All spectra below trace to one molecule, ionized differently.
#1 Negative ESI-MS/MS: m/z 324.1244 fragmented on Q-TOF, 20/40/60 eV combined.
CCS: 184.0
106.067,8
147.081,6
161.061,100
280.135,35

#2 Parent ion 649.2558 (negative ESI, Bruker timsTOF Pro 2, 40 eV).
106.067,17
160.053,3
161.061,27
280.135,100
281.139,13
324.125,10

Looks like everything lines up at 325.1317 from 324.1244 as [M-H]-, 325.1315 from 649.2558 as [2M-H]- neutral.
Composition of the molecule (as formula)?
C19H19NO4
Annotated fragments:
from the [M-H]- precursor, 280.135 C18H18NO2-, 161.061 C10H9O2-, 147.081 C10H11O-, 106.067 C7H8N-
Q: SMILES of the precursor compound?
Cc1cc2c(cc1C)C(C(=O)Nc1cccc(CC(=O)O)c1)CO2
